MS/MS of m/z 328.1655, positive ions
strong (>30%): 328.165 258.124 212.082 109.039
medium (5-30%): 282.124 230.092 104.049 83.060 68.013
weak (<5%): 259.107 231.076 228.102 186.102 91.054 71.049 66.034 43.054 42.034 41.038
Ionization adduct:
[M+H]+
What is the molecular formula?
C18H21N3O3
Losses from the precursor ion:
C2H6O (ethanol) to 282.124
Proposed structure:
CCOC(=O)c1c(C)nc(-c2ccccc2)nc1NC(=O)C(C)C
MS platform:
Orbitrap ID-X
Energy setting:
NCE 20/30/60 merged
